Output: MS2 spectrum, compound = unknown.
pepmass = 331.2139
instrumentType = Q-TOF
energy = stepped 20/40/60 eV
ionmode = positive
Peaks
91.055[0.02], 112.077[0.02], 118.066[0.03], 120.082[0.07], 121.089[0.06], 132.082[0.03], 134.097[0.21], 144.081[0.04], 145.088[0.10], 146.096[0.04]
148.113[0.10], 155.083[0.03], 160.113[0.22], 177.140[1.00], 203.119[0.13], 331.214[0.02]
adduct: [M+H]+
neutral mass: 330.2056
precursor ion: C18H27N4O2+
fragments: 177.140 C11H17N2+, 160.113 C11H14N+, 134.097 C9H12N+
formula: C18H26N4O2
rdbe: 8
groups: amide, aniline nitrogen, urea, benzene ring
smiles: CC1CN(C)c2ccccc2CN1C(=O)NCCNC(=O)C1CC1
